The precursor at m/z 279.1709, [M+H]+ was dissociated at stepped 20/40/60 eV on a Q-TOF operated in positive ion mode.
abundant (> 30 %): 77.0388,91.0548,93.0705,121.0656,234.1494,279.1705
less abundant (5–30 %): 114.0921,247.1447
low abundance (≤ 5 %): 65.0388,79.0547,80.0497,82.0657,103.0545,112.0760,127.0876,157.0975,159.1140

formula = C15H22N2O3
groups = amide, alcohol, methoxy, tertiary amine, benzene ring, pyrrolidine
smiles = c1cc(CN2CCCC2(COC)C(N)=O)ccc1CO
